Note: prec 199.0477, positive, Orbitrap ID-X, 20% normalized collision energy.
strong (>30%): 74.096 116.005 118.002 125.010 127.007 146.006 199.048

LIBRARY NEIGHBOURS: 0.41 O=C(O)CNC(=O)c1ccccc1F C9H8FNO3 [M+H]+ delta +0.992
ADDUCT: [M+Na]+
CANDIDATE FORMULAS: C9H8N2O2 (-0.6 ppm), C4H9ClN6 (+4.3 ppm)
FORMULA: C9H8N2O2
SMILES: Cc1ccn2cnc(C(=O)O)c2c1
NAME: 7-methylimidazo[1,5-a]pyridine-1-carboxylic acid
